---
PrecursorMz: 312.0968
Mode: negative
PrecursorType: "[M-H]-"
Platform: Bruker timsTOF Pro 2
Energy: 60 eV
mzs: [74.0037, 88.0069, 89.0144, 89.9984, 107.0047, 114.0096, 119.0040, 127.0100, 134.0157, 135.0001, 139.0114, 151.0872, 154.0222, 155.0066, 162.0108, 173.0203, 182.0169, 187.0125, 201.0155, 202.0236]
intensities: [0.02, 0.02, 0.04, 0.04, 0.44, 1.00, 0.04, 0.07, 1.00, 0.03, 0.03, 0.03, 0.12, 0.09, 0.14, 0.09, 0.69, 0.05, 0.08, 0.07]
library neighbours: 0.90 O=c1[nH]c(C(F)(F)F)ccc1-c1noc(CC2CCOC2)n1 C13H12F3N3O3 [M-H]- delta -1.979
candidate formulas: C14H14F3N3O2 (+0.8 ppm), C9H12FN9O3 (-2.0 ppm), C9H17F2N5O3S (+6.6 ppm), C11H23NO5S2 (+7.4 ppm), C13H20N3O2PS (+8.6 ppm); 46 CHNOPSFCl formulas within 10 ppm
formula: C14H14F3N3O2
fragments: 202.0236 C7H3F3N3O-, 182.0169 C7H2F2N3O-, 151.0872 C8H11N2O-, 89.9984 C5NO-, 89.0144 C5HN2-
smiles: CC(Cc1nc(-c2ccc(C(F)(F)F)[nH]c2=O)no1)C1CC1
name: 3-[5-(2-cyclopropylpropyl)-1,2,4-oxadiazol-3-yl]-6-(trifluoromethyl)-1,2-dihydropyridin-2-one
